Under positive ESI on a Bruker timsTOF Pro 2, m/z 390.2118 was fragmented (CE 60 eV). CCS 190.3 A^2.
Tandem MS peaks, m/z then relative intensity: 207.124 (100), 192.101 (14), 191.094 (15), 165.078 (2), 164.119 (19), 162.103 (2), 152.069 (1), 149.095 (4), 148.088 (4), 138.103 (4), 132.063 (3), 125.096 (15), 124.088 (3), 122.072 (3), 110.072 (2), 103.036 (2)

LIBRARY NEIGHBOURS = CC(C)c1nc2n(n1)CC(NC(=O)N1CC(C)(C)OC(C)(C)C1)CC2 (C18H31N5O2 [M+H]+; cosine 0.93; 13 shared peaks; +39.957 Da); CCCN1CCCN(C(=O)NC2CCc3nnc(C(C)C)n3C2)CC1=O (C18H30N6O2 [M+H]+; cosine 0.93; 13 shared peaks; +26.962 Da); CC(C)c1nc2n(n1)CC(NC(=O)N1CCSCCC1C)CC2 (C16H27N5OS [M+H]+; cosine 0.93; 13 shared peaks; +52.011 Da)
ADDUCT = [M+H]+
CANDIDATE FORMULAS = C17H26F3N5O2 (+1.7 ppm), C13H28N9O3P (-1.9 ppm), C12H24F5N9 (-7.6 ppm), C15H34F2N3O2PS (-8.3 ppm); 61 CHNOPSFCl formulas within 10 ppm
FORMULA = C17H26F3N5O2
FRAGMENTS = 207.124 C10H15N4O+; 192.101 C11H14NO2+; 164.119 C9H14N3+
SMILES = c1(C(C)C)nnc2n1CC(NC(=O)N1CCC(OC)(C(F)(F)F)CC1)CC2
